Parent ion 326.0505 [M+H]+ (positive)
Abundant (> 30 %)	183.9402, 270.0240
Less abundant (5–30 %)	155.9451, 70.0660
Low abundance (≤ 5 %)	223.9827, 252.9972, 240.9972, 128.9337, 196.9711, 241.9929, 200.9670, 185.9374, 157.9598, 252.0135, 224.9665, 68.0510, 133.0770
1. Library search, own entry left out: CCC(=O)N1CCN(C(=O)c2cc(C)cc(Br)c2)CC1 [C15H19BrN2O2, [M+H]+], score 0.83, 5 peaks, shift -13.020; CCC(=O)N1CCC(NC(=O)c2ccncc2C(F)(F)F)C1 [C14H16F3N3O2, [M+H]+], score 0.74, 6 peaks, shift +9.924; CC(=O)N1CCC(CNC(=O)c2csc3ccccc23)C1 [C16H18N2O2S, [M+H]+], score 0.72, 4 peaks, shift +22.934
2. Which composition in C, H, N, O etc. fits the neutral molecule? C13H16BrN3O2
3. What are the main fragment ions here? 270.0240 C10H13BrN3O+; 223.9827 C8H7BrN3+; 183.9402 C6H3BrNO+; 155.9451 C5H3BrN+; 70.0660 C4H8N+
4. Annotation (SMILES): CCC(=O)N1CCC(NC(=O)c2ccncc2Br)C1
5. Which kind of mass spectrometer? Bruker timsTOF Pro 2
6. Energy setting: 40 eV
7. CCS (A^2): 165.7
